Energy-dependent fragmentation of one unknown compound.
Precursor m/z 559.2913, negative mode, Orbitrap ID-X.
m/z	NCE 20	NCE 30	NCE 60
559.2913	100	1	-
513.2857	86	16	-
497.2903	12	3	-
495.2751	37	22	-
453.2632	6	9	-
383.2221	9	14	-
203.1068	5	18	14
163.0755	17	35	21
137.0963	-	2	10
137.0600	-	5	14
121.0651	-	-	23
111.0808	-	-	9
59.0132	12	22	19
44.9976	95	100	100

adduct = [M+HCOO]-
formula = C30H42O7
class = Lipids and lipid-like molecules / Steroids and steroid derivatives
smiles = CC(O)(C(=O)C=CC(C)(C)O)C1C(O)CC2(C)C3CC=C4C(C=C(O)C(=O)C4(C)C)C3(C)C(=O)CC12C
name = Cucurbitacin I
